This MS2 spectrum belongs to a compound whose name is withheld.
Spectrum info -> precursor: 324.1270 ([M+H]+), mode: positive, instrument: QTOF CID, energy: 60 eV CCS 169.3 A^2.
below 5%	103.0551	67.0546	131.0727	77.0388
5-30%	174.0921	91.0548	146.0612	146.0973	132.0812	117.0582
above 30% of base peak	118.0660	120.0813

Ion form [M+H]+; neutral M computed as 324.1270 - 1.0073 = 323.1197.
Neutral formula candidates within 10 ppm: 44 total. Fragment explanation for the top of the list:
C14H15F2N5O2 +1.1 ppm, 100%
C16H21NO4S +1.8 ppm, 100%
C17H17N5S -2.3 ppm, 100%
C19H18ClN3 +2.5 ppm, 100%
Both C16H21NO4S and C17H17N5S annotate the same product ions, yet the formula is C16H21NO4S (+1.8 ppm, RDBE 7).
Diagnostic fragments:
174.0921 C11H12NO+, loss of C5H10O3S
146.0973 C10H12N+, loss of C6H10O4S
146.0612 C9H8NO+, loss of C7H14O3S
132.0812 C9H10N+, loss of C7H12O4S
120.0813 C8H10N+, loss of C8H12O4S
118.0660 C8H8N+, loss of C8H14O4S
91.0548 C7H7+, loss of C9H15NO4S; benzyl/tropylium
Bond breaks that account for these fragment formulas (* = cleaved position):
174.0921 *C(C)C(=O)N1CCc2ccccc21
146.0612 *C(=O)N1CCc2ccccc21
120.0813 *N1CCc2ccccc21
118.0660 *N1CCc2ccccc21
Name: 1-(2,3-dihydro-1H-indol-1-yl)-2-[(oxolan-2-yl)methanesulfonyl]propan-1-one; Formula: C16H21NO4S; SMILES: CC(C(=O)N1CCc2ccccc21)S(=O)(=O)CC1CCCO1
